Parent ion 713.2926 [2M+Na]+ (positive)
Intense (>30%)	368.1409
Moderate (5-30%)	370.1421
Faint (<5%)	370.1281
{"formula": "C18H23N3O2S", "rdbe": "9", "instrument": "Bruker timsTOF Pro 2", "collision_energy": "40 eV", "ccs": "254.2"}
